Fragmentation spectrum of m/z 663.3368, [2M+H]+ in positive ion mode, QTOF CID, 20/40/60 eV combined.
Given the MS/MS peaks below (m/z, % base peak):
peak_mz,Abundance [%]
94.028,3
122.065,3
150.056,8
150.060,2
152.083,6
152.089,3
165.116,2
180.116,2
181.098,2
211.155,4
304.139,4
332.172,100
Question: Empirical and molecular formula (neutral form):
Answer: C16H21N5O3
Question: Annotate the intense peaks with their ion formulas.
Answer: 332.172 C16H22N5O3+; 152.083 C7H10N3O+; 150.056 C8H8NO2+
Question: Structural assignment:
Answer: CCOc1ncccc1C(=O)N(C)CC1OCCC1c1ncn[nH]1
